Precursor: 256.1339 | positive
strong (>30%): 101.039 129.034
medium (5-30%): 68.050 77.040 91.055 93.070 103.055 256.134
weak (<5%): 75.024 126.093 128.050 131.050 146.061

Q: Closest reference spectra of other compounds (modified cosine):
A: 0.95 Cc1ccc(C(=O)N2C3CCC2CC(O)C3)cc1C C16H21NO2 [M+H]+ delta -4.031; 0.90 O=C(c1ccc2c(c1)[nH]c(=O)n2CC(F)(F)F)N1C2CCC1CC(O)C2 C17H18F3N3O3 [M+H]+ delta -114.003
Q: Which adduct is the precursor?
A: [M+H]+
Q: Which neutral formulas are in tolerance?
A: C16H17NO2 (+2.7 ppm), C6H15F2N7O2 (+4.3 ppm), C8H21N3O4S (+5.3 ppm), C8H22ClN5S (-7.1 ppm); 15 CHNOPSFCl formulas within 10 ppm
Q: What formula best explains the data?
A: C16H17NO2
Q: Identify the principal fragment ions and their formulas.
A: 129.034 C9H5O+, 103.055 C8H7+, 101.039 C8H5+, 93.070 C7H9+, 91.055 C7H7+, 77.040 C6H5+, 75.024 C6H3+, 68.050 C4H6N+
Q: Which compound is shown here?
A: 8-(4-ethynylbenzoyl)-8-azabicyclo[3.2.1]octan-3-ol
Q: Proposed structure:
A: C#Cc1ccc(C(=O)N2C3CCC2CC(O)C3)cc1
Q: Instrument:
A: Bruker timsTOF Pro 2
Q: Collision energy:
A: 40 eV
Q: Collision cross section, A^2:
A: 160.6
